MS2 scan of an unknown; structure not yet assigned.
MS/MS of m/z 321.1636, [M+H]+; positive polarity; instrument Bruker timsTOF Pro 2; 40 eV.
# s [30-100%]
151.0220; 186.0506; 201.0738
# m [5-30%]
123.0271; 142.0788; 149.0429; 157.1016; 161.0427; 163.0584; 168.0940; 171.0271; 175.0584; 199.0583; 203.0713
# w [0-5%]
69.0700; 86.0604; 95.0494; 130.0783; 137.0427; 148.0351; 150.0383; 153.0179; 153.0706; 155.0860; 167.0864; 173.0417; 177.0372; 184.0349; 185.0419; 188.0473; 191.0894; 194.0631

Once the [M+H]+ adduct is accounted for, M = 321.1636 - 1.0073 = 320.1563 Da.
Note: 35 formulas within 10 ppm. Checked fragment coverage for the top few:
C17H24N2O2S +1.5 ppm, 94%
C10H21FN8OS +6.3 ppm, 95%
C12H22F2N6S -9.8 ppm, 74%
C13H20N8S +9.9 ppm, 82%
Equal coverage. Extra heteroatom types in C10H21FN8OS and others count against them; C17H24N2O2S stands (+1.5 ppm, RDBE 7).
Product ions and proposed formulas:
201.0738 C13H13S+, loss of C4H12N2O2
199.0583 C13H11S+, loss of C4H14N2O2
186.0506 C12H10S+, loss of C5H15N2O2
175.0584 C11H11S+, loss of C6H14N2O2
171.0271 C11H7S+, loss of C6H18N2O2
163.0584 C10H11S+, loss of C7H14N2O2
151.0220 C8H7OS+, loss of C9H18N2O
149.0429 C9H9S+, loss of C8H16N2O2
123.0271 C7H7S+, loss of C10H18N2O2
Cleaved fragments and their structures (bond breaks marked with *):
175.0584 *c1ccc(SC2CCCC2)c(*)c1
151.0220 *Sc1ccc(C)cc1C(*)=O
123.0271 *Sc1ccc(C)cc1*
The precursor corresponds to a C17H24N2O2S species with structure c1(C(=O)NCCNC(C)=O)cc(C)ccc1SC1CCCC1.
